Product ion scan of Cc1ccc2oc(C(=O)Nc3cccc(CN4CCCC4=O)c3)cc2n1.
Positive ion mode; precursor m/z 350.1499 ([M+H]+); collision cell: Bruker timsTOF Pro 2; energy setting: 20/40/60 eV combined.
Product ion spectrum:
Ion m/z	RA	Annotation
77.0390	9	C6H5+
104.0500	10	C7H6N+
132.0448	100	C8H6NO+
209.1074	6	C14H13N2+
237.1027	21	C15H13N2O+
264.0894	9	C16H12N2O2+
265.0972	42	C16H13N2O2+
350.1508	96	C20H20N3O3+
CCS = 177.7
